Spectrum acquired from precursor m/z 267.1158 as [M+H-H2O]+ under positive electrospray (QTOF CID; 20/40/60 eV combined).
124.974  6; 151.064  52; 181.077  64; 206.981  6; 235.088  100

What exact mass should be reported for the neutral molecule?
284.1195
Formula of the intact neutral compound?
C13H20N2O3S
Neutral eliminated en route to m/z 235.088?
CH4O
Annotated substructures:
amide; alcohol; thiazole
Please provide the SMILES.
CC(C)(C)c1ncc(C(=O)NCC2(CO)COC2)s1
Any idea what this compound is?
2-tert-butyl-N-{[3-(hydroxymethyl)oxetan-3-yl]methyl}-1,3-thiazole-5-carboxamide
